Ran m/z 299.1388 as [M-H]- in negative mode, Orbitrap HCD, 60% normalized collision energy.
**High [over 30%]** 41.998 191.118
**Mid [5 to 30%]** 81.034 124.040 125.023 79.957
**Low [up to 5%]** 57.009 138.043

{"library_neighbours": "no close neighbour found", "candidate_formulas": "C10H17FN8O2 (+0.8 ppm), C13H24F3O2P (-1.7 ppm), C17H20N2O3 (-4.4 ppm); 16 CHNOPSFCl formulas within 5 ppm", "formula": "C17H20N2O3", "diagnostic_ions": "41.998 = cyanate", "groups": "amide; benzene ring; furan", "smiles": "Cc1occc1C(=O)NNC(=O)c1ccc(C(C)(C)C)cc1", "name": "N'-(4-tert-butylbenzoyl)-2-methyl-3-furohydrazide"}
